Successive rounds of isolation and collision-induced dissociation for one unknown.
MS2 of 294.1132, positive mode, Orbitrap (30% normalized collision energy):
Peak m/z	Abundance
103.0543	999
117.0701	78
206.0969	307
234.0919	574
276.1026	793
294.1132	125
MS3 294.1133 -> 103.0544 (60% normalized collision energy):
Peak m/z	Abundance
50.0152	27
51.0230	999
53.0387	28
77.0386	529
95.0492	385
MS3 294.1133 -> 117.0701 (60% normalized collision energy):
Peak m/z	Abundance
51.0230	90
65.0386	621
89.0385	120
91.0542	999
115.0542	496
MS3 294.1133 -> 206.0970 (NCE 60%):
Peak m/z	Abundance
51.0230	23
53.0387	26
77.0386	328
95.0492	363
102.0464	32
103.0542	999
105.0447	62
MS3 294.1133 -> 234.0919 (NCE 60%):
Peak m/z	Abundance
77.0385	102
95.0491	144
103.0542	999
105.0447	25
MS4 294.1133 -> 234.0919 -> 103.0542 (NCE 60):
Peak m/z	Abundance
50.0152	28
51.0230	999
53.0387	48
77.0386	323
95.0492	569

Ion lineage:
C18H16NO3+ -(C3H4O3)-> C15H12N+
C18H16NO3+ -(C2H4O2)-> C16H12NO+
Q: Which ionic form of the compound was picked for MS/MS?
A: [M+H]+
Q: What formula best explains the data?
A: C18H15NO3
Q: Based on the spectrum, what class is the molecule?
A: Organoheterocyclic compounds > Azoles > Oxazoles
Q: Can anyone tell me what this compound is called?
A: oxaprozin
Q: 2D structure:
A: O=C(O)CCc1nc(-c2ccccc2)c(-c2ccccc2)o1
